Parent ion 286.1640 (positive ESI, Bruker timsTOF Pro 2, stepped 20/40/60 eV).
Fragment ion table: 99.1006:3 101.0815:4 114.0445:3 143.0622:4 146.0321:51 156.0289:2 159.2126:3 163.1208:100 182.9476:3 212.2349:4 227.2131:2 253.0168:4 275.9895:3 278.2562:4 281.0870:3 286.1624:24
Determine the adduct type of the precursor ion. [M+Na]+. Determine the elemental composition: C13H21N5O. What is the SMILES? Cn1ccc(NC(=O)N2CCN(CC3CC3)CC2)n1.
